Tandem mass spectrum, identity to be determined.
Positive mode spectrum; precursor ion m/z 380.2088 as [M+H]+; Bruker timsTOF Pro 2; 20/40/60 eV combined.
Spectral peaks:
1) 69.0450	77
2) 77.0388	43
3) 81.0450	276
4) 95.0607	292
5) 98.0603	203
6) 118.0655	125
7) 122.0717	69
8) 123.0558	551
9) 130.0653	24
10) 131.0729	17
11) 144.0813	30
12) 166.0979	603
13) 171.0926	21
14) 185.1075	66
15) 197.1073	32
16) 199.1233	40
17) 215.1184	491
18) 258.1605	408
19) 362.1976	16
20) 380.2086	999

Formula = C21H25N5O2
Smiles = Cc1nn(-c2ccccc2)c(C)c1C1COCCN1C(=O)CCc1ncc[nH]1
